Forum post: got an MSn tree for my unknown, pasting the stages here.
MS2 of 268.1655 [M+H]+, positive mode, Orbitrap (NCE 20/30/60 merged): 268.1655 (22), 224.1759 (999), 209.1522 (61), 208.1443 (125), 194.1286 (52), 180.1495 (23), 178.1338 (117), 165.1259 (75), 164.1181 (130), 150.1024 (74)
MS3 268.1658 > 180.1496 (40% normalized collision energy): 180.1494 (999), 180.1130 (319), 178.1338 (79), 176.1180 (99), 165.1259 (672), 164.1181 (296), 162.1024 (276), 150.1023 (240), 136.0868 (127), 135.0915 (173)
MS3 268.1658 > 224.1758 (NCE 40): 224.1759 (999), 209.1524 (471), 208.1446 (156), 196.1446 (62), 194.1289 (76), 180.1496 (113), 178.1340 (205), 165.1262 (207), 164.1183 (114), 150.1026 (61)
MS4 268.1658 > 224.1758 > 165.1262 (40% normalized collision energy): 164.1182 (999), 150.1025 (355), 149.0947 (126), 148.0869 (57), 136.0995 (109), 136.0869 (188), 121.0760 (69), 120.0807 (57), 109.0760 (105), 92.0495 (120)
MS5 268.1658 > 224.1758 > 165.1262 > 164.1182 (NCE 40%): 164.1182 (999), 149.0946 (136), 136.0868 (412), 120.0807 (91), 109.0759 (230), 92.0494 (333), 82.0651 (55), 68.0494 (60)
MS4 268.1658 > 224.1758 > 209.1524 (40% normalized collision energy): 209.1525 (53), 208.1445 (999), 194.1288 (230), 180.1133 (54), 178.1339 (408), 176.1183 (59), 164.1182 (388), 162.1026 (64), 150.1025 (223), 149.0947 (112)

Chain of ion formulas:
C13H22N3O3+ -(C3H4O3)-> C10H18N3+
C13H22N3O3+ -(CO2)-> C12H22N3O+ -(C3H7O)-> C9H15N3+ -(H)-> C9H14N3+
C13H22N3O3+ -(CO2)-> C12H22N3O+ -(CH3)-> C11H19N3O+
Proposed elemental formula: C13H21N3O3. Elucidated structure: CCN(CCO)c1cc(C(C)(C)C)nc(C(=O)O)n1.
